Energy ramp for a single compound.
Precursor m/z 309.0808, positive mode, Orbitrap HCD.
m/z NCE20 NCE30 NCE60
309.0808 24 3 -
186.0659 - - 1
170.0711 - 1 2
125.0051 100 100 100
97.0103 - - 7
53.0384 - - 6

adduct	[M+H]+
formula	C16H12N4OS
smiles	Cc1ccc(-c2nc(-c3cccc(-c4ccn[nH]4)c3)no2)s1
name	5-(5-METHYLTHIOPHEN-2-YL)-3-[3-(1H-PYRAZOL-5-YL)PHENYL]-1,2,4-OXADIAZOLE
